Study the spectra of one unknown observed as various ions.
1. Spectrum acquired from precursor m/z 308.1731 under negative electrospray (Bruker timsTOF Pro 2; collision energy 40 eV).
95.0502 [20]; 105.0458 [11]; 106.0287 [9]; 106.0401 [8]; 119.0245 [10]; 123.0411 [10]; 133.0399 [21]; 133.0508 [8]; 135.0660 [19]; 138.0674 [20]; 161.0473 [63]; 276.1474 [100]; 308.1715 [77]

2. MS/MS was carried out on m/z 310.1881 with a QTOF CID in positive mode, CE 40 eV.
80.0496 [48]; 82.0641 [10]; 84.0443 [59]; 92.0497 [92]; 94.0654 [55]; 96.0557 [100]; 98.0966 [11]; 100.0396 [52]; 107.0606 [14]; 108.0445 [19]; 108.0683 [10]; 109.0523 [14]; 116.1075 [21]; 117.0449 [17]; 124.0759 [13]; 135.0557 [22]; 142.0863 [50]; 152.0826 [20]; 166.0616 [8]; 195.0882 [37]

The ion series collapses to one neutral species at 309.1804 from 308.1731 as [M-H]-, 309.1808 from 310.1881 as [M+H]+.
formula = C14H23N5O3
fragments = from the [M-H]- precursor, 276.1474 C13H18N5O2-, 161.0473 C7H5N4O-, 138.0674 C6H8N3O-, 133.0399 C7H5N2O-, 95.0502 C6H7O-
smiles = COC1CN(C(=O)N2CC(C)OC(C)C2)CC1c1c[nH]nn1
